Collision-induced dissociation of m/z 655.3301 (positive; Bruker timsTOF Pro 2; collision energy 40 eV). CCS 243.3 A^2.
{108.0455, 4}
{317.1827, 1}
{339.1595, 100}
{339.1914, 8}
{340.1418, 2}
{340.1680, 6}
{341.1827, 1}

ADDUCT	[2M+Na]+
FORMULA	C17H21FN4O
FRAGMENTS	339.1595 C17H21FN4NaO+
